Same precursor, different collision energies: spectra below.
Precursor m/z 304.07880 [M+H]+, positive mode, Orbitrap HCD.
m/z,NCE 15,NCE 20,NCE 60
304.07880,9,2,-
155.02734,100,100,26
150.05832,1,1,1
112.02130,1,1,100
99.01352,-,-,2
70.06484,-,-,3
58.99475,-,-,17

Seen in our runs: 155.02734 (C6H7N2OS+) tops the low-energy scan, 112.02130 (C5H6NS+) tops the high-energy scan.
Neutral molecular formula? C11H17N3O3S2. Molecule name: 3-methyl-1,1-dioxo-N-[2-(1,3-thiazol-2-yl)ethyl]-1lambda6-thiomorpholine-4-carboxamide. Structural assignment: CC1CS(=O)(=O)CCN1C(=O)NCCc1nccs1.
